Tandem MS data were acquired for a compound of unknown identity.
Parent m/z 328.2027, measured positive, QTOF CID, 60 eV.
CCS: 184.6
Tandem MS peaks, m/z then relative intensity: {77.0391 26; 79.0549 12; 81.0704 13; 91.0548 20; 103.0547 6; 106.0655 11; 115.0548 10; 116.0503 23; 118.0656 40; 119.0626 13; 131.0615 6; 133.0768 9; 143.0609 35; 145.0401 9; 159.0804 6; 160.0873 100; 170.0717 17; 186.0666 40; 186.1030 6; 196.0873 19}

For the [M+H]+ case the neutral comes to 328.2027 - 1.0073 = 327.1954 Da.
Tolerance 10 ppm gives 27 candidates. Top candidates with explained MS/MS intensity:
C19H25N3O2 +2.3 ppm, 97%
C12H22FN9O +7.0 ppm, 70%
C17H24F3N3 +9.8 ppm, 77%
C17H24F3N3 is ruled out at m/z 145.0401, a fragment that C19H25N3O2 explains as C8H5N2O+.
Looks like C19H25N3O2 is the answer: fragments fit, +2.3 ppm, RDBE 9.
Diagnostic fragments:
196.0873 C12H10N3+, loss of C7H16O2
186.0666 C10H8N3O+, loss of C9H18O
170.0717 C10H8N3+, loss of C9H18O2
160.0873 C9H10N3+, loss of C10H16O2
143.0609 C9H7N2+, loss of C10H19NO2
91.0548 C7H7+, loss of C12H19N3O2
77.0391 C6H5+, loss of C13H21N3O2; phenyl
This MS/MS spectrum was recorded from CC1OCCCC1C(=O)Nc1cc(-c2ccccc2)nn1C(C)C, which has the formula C19H25N3O2.
